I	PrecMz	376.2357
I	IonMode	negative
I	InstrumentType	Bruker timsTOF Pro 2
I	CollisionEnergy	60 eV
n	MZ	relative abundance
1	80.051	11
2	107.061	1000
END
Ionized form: [M+HCOO]-
Candidate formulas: C18H29N5O (+0.9 ppm), C15H30FN5O2 (-2.6 ppm), C16H34N3O2P (-4.1 ppm), C17H33NO5 (+4.9 ppm); 9 CHNOPSFCl formulas within 10 ppm
Molecular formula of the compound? C18H29N5O
Annotate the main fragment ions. 107.061 C6H7N2-
What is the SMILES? Cc1ccc(NC(=O)NC2CCN(C3CCN(C)CC3)CC2)cn1
